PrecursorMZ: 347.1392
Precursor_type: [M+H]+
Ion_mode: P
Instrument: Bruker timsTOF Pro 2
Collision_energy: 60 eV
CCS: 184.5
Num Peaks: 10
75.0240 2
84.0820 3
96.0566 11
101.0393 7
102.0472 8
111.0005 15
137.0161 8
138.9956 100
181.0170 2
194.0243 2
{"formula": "C16H19ClN6O", "groups": "tertiary amine; benzene ring; aryl chloride", "smiles": "CCCN(Cc1nnc(-c2ccccc2Cl)o1)Cc1nncn1C"}
